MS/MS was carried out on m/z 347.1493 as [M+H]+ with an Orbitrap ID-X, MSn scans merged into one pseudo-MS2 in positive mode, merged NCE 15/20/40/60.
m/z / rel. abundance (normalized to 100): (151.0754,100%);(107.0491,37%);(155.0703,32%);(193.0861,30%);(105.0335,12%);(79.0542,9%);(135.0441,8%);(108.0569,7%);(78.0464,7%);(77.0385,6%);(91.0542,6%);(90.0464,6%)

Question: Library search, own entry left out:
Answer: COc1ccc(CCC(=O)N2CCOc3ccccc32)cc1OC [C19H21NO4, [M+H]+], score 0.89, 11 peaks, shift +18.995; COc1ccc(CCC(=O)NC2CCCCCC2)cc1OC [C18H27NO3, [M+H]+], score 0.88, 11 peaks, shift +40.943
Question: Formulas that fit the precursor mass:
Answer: C12H22N6O4S (-0.9 ppm), C19H22O6 (+1.1 ppm), C13H28Cl2N2O4 (-1.7 ppm), C17H24F2O3S (+1.7 ppm), C11H20FN8O2P (-3.1 ppm); 37 CHNOPSFCl formulas within 5 ppm
Question: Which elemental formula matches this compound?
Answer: C19H22O6
Question: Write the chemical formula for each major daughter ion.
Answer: 193.0861 C11H13O3+, 155.0703 C8H11O3+, 151.0754 C9H11O2+, 135.0441 C8H7O2+, 108.0569 C7H8O+, 107.0491 C7H7O+, 105.0335 C7H5O+, 79.0542 C6H7+
Question: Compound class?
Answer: Phenylpropanoids and polyketides > Linear 1,3-diarylpropanoids > Chalcones and dihydrochalcones
Question: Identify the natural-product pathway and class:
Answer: Shikimates and Phenylpropanoids / Flavonoids / Chalcones
Question: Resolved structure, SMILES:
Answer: O(C)c1ccc(CCC(=O)c2c(O)cc(OC)cc2OC)cc1OC
Question: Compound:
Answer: 3-(3,4-dimethoxyphenyl)-1-(2-hydroxy-4,6-dimethoxyphenyl)propan-1-one
Question: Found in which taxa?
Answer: Garcinia nervosa
